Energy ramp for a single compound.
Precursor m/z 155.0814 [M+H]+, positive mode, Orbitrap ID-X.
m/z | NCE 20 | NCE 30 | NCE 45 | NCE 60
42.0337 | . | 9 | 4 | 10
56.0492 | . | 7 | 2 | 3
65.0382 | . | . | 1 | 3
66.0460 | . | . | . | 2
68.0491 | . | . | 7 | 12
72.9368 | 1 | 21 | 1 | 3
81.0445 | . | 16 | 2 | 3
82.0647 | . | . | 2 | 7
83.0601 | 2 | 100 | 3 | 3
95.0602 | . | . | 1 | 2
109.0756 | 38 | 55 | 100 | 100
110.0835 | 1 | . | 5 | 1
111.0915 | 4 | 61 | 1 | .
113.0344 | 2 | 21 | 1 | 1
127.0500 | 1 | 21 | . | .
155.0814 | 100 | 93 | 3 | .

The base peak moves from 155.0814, C7H11N2O2+, at the lowest energy to 109.0756, C6H9N2+, at the highest.
Question: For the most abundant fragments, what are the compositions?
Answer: 127.0500 C5H7N2O2+, 111.0915 C6H11N2+, 109.0756 C6H9N2+, 83.0601 C4H7N2+, 81.0445 C4H5N2+
Question: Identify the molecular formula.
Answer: C7H10N2O2
Question: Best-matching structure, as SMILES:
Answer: Cc1cc(CC(=O)O)n(C)n1
